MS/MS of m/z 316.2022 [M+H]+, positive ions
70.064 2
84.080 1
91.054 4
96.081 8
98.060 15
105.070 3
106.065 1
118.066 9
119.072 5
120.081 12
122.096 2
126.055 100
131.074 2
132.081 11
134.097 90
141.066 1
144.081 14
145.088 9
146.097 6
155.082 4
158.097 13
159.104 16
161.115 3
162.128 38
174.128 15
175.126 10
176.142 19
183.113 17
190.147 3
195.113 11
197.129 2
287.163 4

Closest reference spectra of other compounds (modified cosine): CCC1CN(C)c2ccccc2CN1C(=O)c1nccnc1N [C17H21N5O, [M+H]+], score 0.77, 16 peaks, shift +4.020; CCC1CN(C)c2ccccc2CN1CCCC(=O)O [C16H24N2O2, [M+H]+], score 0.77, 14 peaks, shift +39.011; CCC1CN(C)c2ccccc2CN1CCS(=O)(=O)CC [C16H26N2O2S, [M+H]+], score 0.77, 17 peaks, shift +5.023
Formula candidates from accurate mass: C18H25N3O2 (+0.8 ppm), C15H26FN3O3 (-2.8 ppm), C13H25F4N3O (+4.9 ppm), C14H21N9 (+9.3 ppm); 19 CHNOPSFCl formulas within 10 ppm
What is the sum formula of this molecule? C18H25N3O2
For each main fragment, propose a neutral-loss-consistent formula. 162.128 C11H16N+, 134.097 C9H12N+, 126.055 C6H8NO2+
Substructures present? imide; tertiary amine; aniline nitrogen; benzene ring
Annotated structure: CCC1CN(C)c2ccccc2CN1CCN1C(=O)CCC1=O
MS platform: Bruker timsTOF Pro 2
Energy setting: 40 eV
CCS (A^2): 173.2
